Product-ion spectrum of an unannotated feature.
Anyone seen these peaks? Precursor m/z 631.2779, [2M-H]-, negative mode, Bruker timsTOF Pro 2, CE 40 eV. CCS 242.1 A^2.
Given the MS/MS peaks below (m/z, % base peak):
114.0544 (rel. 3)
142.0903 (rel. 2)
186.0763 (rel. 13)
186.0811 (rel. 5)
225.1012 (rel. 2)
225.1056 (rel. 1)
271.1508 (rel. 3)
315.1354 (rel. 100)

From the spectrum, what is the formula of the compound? C17H20N2O4. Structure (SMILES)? CCOC1CC1C(=O)NC(Cc1c[nH]c2ccccc12)C(=O)O.
